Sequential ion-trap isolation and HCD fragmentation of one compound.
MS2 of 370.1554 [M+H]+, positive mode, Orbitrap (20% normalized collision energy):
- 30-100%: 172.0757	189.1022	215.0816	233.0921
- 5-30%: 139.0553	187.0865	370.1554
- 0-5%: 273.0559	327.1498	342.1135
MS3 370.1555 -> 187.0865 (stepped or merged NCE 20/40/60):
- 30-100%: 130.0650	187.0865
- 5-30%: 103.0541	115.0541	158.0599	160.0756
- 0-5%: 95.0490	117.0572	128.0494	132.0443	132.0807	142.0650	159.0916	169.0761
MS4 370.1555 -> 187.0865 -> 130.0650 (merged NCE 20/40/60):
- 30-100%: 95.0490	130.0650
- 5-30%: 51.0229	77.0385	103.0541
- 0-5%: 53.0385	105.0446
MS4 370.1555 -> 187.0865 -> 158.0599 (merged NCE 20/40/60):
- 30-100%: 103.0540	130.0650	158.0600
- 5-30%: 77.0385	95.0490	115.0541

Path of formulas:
C20H21FN3O3+ -(C9H10FNO2)-> C11H11N2O+ -(C2H3NO)-> C9H8N+
C20H21FN3O3+ -(C9H10FNO2)-> C11H11N2O+ -(CH3N)-> C10H8NO+
{"formula": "C20H20FN3O3", "smiles": "COc1cc(F)cc(CNC(=O)N2CCC3(C2)C(=O)Nc2ccccc23)c1"}
